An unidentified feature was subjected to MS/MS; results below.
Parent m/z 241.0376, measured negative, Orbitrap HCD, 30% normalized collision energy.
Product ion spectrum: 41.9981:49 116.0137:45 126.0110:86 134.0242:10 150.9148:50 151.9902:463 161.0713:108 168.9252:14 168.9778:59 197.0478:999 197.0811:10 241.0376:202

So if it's [M-H]-, the molecule itself is 241.0376 + 1.0073 = 242.0449 Da.
Taking C10H11ClN2O3 from the 12 candidates at 5 ppm (-3.9 ppm error, RDBE 6).
Subformula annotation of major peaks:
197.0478 C9H10ClN2O-, loss of carbon dioxide (CO2)
161.0713 C9H9N2O-, loss of CHClO2
151.9902 C7H3ClNO-, loss of C3H7NO2
126.0110 C6H5ClN-, loss of C4H5NO3
116.0137 C7H2NO-, loss of C3H8ClNO2
41.9981 CNO-, loss of C9H10ClNO2; cyanate
Interpreted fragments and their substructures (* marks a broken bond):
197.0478 *c1ccc(NC(=O)N(C)C)cc1Cl
161.0713 *c1ccc(NC(=O)N(C)C)cc1*
126.0110 *Nc1ccc(*)c(Cl)c1
Solution: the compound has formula C10H11ClN2O3 and SMILES CN(C)C(=O)Nc1ccc(C(=O)O)c(Cl)c1.
